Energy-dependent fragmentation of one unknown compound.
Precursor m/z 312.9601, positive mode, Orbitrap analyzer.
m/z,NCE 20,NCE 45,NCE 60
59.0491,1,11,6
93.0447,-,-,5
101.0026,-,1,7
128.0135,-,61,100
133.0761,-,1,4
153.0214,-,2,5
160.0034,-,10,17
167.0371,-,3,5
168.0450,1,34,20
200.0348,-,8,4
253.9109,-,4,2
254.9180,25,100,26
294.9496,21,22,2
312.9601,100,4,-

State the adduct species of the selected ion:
[M+H]+
Which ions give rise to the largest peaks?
294.9496 C8H9ClIN2+; 254.9180 C5H5ClIN2+; 168.0450 C8H9ClN2+; 59.0491 C3H7O+
Neutral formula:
C8H10ClIN2O
Report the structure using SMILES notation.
CC(CO)Nc1cc(I)c(Cl)cn1
